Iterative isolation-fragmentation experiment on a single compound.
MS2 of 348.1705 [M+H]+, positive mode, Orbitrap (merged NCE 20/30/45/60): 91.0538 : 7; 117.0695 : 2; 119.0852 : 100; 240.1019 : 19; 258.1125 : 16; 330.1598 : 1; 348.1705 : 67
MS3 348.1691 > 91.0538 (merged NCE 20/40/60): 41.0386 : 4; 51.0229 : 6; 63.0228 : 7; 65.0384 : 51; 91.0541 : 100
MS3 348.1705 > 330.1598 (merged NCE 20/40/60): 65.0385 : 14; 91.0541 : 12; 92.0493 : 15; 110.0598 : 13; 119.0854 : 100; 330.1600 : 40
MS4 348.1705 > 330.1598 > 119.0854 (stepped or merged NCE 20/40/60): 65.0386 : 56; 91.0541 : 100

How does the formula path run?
C21H22N3O2+ -(C14H15N3O2)-> C7H7+
C21H22N3O2+ -(H2O)-> C21H20N3O+ -(C12H9N3O)-> C9H11+
Question: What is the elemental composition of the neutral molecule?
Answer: C21H21N3O2
Question: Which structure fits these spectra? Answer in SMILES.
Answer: Cc1ccc(C)c(Cn2cccc(C(=O)Nc3cccc(C)n3)c2=O)c1
